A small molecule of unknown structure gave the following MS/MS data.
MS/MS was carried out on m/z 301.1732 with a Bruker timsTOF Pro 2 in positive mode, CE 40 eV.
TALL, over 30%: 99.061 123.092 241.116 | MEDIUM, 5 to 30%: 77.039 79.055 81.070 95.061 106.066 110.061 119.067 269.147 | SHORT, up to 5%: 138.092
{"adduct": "[M+H]+", "neutral_mass": "300.1649", "precursor_ion": "C15H23F2N2O2+", "fragments": "269.147 C14H19F2N2O+, 241.116 C12H15F2N2O+, 99.061 C6H8F+", "neutral_losses": "CH4O (methanol) to 269.147", "formula": "C15H22F2N2O2", "rdbe": "5", "groups": "methoxy", "smiles": "COCCC1(c2noc(C3CCCC(F)(F)C3)n2)CCC1"}
